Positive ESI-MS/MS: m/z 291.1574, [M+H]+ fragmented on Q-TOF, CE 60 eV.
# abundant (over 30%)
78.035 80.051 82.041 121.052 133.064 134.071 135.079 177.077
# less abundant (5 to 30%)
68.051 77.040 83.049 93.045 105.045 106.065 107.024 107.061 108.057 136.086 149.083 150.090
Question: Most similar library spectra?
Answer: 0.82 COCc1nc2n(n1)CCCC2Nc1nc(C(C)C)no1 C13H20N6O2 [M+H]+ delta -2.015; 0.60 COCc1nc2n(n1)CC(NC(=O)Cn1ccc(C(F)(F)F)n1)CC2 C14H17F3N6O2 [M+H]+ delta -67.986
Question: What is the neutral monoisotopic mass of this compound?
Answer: 290.1491
Question: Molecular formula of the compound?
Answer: C13H18N6O2
Question: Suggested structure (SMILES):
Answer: COCc1nc2n(n1)CCCC2Nc1nc(C2CC2)no1
